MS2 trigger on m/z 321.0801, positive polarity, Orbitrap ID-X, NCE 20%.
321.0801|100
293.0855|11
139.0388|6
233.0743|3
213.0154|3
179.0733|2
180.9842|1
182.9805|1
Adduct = [M+H]+
Candidate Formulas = C9H13F5N4OS (-0.6 ppm), C9H16N6O3S2 (+0.9 ppm), C17H12N4OS (-1.1 ppm), C12H15F2N2O4P (-2.9 ppm), C8H21ClN4O3S2 (-4.8 ppm); 37 CHNOPSFCl formulas within 5 ppm
Formula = C17H12N4OS
Fragments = 293.0855 C16H13N4S+
Smiles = Cc1nnc2sc(-c3ccc(-c4ccccc4)cc3)nn2c1=O
